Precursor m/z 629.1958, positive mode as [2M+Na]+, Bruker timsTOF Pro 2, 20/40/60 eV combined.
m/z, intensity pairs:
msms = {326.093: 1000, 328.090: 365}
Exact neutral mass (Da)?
303.1026
Elemental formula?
C17H18ClNO2
